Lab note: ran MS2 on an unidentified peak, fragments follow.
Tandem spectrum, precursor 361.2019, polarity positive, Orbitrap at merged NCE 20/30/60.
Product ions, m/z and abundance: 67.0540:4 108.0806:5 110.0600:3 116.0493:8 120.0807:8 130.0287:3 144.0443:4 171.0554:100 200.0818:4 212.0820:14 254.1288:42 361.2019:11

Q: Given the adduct [M+H]+, what is the neutral mass? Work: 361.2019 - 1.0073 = 360.1946 Da.
There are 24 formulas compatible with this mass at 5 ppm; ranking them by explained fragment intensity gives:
C22H24N4O -1.1 ppm, 100%
C19H25FN4O2 -4.2 ppm, 100%
C14H26ClFN8 -1.9 ppm, 94%
Fragment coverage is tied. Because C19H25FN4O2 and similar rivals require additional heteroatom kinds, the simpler C22H24N4O is chosen (-1.1 ppm; RDBE 13).
Given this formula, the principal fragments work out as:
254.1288 C15H16N3O+, loss of C7H9N
212.0820 C12H10N3O+, loss of C10H15N
200.0818 C11H10N3O+, loss of C11H15N
171.0554 C10H7N2O+, loss of C12H18N2
120.0807 C8H10N+, loss of C14H15N3O
116.0493 C8H6N+, loss of C14H19N3O
110.0600 C6H8NO+, loss of C16H17N3
108.0806 C7H10N+, loss of C15H15N3O
67.0540 C5H7+, loss of C17H18N4O
Each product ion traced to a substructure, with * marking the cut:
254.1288 *C1CCN(C(=O)c2ccnn2-c2ccccc2)CC1
171.0554 *C(=O)c1ccnn1-c1ccccc1
120.0807 *C(*)N(C)c1ccccc1
116.0493 *C(*)N(C)c1ccccc1
The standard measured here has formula C22H24N4O and structure CN(c1ccccc1)C1CCN(C(=O)c2ccnn2-c2ccccc2)CC1.
